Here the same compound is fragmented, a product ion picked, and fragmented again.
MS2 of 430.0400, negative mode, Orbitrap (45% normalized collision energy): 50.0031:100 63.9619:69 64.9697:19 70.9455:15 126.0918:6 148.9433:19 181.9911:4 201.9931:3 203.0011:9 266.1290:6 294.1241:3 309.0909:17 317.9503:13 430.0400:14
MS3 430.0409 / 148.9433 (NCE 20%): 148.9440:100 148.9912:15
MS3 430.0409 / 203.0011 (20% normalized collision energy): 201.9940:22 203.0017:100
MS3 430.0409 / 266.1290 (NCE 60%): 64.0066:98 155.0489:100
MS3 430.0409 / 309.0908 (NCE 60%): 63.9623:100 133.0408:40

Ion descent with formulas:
C17H18Cl2N3O4S-, minus C7H14ClNO3S gives C10H4ClN2O-
Which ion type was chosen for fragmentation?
[M-H]-
Formula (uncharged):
C17H19Cl2N3O4S
Candidate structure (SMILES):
O=c1c(Cl)c(Cl)cnn1-c1ccc(S(=O)(=O)NC2CCC(CO)CC2)cc1
